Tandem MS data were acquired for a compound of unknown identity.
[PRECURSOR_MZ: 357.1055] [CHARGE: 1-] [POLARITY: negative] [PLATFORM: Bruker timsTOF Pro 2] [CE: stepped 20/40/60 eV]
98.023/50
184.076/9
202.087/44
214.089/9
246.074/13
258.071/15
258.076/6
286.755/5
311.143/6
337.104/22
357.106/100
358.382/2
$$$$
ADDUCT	[M-H]-
FORMULA	C16H17F3N2O4
GROUPS	carboxylic acid; amide; lactam; benzene ring; trifluoromethyl
SMILES	OC(=O)c1cccc(CCNC(=O)C2CC(=O)N(CC(F)(F)F)C2)c1
